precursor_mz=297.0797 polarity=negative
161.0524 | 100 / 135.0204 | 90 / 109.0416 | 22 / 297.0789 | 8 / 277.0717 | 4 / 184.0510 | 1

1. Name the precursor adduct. [M-H]-
2. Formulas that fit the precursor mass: C8H16F5N2O2P (+0.1 ppm), C16H15N2O2P (-0.5 ppm), C15H11FN4O2 (+1.3 ppm), C7H16ClFN8S (-7.2 ppm), C13H10F4N4 (+9.5 ppm); 43 CHNOPSFCl formulas within 10 ppm
3. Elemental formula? C15H11FN4O2
4. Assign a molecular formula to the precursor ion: C15H10FN4O2-
5. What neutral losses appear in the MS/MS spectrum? FH (hydrogen fluoride) to 277.0717
6. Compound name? 3-(2-fluorophenyl)-N-(3-hydroxypyridin-2-yl)-1H-pyrazole-4-carboxamide
7. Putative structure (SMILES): c1ccc(O)c(NC(=O)c2c[nH]nc2-c2ccccc2F)n1
8. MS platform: Bruker timsTOF Pro 2
9. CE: 20 eV
10. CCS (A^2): 165.8
